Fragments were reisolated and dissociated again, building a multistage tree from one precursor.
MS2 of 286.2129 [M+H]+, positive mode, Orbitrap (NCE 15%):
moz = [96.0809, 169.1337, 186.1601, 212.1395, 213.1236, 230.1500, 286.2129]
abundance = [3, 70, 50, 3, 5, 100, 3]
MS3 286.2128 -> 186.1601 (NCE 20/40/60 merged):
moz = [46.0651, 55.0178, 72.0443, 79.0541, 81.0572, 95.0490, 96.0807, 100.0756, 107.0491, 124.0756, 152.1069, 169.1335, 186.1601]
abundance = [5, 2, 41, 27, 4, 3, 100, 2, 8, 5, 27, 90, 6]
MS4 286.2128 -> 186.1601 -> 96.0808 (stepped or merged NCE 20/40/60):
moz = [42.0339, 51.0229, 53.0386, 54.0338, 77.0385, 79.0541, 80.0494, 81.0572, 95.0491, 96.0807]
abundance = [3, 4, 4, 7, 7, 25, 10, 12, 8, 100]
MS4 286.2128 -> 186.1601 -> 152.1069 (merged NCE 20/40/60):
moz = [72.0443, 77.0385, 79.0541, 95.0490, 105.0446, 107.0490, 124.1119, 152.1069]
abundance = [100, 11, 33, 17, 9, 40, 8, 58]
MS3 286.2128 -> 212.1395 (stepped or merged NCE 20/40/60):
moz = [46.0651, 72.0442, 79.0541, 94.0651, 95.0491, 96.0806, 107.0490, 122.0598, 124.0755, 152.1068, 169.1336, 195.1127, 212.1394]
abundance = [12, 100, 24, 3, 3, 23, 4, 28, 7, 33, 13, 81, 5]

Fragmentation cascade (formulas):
C14H28N3O3+ -(C5H8O2)-> C9H20N3O+ -(C3H10N2O)-> C6H10N+
C14H28N3O3+ -(C5H8O2)-> C9H20N3O+ -(H6N2)-> C9H14NO+
C14H28N3O3+ -(C4H10O)-> C10H18N3O2+
- Assigned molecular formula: C14H27N3O3
- Any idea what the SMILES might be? CN(C)C(=O)C1CCC(N)C(NC(=O)OC(C)(C)C)C1
